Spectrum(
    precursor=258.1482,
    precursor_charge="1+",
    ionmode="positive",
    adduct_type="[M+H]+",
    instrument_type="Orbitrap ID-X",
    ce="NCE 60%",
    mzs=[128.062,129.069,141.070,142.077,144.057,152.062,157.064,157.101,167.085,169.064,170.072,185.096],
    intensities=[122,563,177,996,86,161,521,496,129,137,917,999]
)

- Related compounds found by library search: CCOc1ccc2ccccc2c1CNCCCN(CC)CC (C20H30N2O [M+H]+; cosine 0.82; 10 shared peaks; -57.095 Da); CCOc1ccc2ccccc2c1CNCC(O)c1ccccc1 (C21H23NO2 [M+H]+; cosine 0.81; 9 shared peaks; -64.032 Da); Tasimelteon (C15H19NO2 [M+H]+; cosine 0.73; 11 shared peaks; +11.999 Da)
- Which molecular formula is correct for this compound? C16H19NO2
- MS2 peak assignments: 185.096 C13H13O+, 170.072 C12H10O+, 157.064 C11H9O+, 142.077 C11H10+, 129.069 C10H9+
- Inferred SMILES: CCC(=O)NCC=C1CCc2ccc3c(c21)CCO3
